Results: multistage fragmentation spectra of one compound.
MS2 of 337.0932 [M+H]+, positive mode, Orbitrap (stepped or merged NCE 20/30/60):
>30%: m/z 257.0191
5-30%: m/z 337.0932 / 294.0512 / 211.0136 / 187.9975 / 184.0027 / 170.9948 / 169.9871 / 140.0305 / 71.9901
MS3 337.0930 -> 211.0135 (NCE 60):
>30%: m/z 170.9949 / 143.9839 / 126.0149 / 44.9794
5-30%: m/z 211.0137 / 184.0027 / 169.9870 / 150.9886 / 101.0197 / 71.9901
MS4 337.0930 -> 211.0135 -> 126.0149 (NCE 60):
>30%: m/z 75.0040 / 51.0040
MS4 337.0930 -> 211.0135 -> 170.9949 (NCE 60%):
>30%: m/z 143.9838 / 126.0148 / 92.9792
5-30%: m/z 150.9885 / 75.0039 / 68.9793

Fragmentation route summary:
C15H15F2N4OS+ -(C6H10N2O)-> C9H5F2N2S+ -(C3H3NS)-> C6H2F2N+
C15H15F2N4OS+ -(C6H10N2O)-> C9H5F2N2S+ -(C2H2N)-> C7H3F2NS+
formula: C15H14F2N4OS
smiles: CC(C#N)CN(C)C(=O)c1csc(Nc2cc(F)cc(F)c2)n1
